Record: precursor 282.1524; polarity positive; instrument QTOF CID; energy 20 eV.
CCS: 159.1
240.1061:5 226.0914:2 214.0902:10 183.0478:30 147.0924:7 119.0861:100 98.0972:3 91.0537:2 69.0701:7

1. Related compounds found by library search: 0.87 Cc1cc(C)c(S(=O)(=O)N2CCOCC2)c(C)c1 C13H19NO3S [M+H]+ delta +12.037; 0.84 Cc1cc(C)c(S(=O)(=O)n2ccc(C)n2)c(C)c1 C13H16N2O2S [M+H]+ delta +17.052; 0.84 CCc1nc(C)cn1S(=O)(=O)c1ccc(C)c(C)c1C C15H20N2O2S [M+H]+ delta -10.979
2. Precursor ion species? [M+H]+
3. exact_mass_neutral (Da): 281.1449
4. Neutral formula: C15H23NO2S
5. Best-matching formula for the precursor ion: C15H24NO2S+
6. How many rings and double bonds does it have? 5
7. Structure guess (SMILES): Cc1cc(C)c(S(=O)(=O)N(C)C(C)C2CC2)c(C)c1
